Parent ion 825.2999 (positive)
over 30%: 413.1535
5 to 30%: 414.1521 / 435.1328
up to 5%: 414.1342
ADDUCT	[2M+H]+
FORMULA	C20H18F2N6O2
INSTRUMENT	Bruker timsTOF Pro 2
COLLISION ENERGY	20 eV
CCS	253.8
